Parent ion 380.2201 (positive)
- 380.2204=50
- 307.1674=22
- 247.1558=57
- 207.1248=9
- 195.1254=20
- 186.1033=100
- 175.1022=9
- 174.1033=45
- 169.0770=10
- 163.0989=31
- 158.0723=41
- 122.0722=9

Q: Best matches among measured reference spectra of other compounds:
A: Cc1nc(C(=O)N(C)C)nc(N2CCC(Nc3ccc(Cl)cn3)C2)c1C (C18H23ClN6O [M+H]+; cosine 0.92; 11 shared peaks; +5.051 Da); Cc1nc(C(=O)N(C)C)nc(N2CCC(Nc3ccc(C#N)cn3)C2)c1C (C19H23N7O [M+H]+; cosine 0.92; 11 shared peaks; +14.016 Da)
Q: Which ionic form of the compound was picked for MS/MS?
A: [M+H]+
Q: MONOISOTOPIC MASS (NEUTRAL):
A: 379.2121
Q: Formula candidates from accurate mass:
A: C17H26FN7O2 (-1.0 ppm), C20H25N7O (+2.0 ppm), C13H30N7O4P (+8.3 ppm), C14H29F4N3O4 (+9.0 ppm); 42 CHNOPSFCl formulas within 10 ppm
Q: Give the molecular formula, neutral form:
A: C20H25N7O
Q: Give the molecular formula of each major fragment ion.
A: 247.1558 C13H19N4O+; 186.1033 C11H12N3+; 174.1033 C10H12N3+; 163.0989 C8H11N4+; 158.0723 C9H8N3+
Q: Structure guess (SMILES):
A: Cc1cc(NC2CCN(c3nc(C(=O)N(C)C)nc(C)c3C)C2)ncc1C#N
Q: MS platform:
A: Bruker timsTOF Pro 2
Q: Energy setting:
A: 40 eV
Q: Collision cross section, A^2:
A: 196.5
